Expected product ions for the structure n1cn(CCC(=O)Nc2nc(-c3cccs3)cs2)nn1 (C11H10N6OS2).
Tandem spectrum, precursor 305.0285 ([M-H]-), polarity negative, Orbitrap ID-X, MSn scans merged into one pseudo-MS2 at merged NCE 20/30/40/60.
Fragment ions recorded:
42.009 3
57.975 11
69.020 100 CHN4-
71.991 19
180.989 71 C7H5N2S2-
222.999 4 C9H7N2OS2-
234.999 3 C10H7N2OS2-
305.028 55 C11H9N6OS2-
